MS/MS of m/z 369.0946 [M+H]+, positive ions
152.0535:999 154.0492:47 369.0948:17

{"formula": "C16H20N2O4S2", "rdbe": "8", "name": "3,5-dimethoxy-N-[1-(1,3-thiazol-2-yl)cyclopentyl]benzene-1-sulfonamide", "smiles": "COc1cc(OC)cc(S(=O)(=O)NC2(c3nccs3)CCCC2)c1", "instrument": "Bruker timsTOF Pro 2", "collision_energy": "20 eV", "ccs": "182.2"}
